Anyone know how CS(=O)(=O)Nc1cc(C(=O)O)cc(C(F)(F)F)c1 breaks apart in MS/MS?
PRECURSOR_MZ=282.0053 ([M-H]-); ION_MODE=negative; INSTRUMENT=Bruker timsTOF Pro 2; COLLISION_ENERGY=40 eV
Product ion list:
     m/z (Th)    norm. int.
     120.0248             6
     139.0236            10
     147.0297             6
     158.0224            60
     159.0299            61
     160.0379           100
     175.0248            16
     204.0281            13
Ion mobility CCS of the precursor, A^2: 151.9
